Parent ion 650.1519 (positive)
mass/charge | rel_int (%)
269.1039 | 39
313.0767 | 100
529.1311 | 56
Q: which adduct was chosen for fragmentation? [M+H]+
What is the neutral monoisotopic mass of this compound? 649.1443
Composition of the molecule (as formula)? C31H25F2N5O7S
What's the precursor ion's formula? C31H26F2N5O7S+
Substructure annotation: carboxylic acid, methoxy, aniline nitrogen, sulfonamide, benzene ring, pyridine, pyrimidine
Structure, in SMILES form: COc1ncc(-c2ccc3c(Nc4cc(Oc5cc(F)cc(F)c5)cc(C(=O)O)c4)c(S(=O)(=O)NC4CC4)cnc3c2)c(OC)n1
Instrument: Orbitrap ID-X
Collision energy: NCE 45%
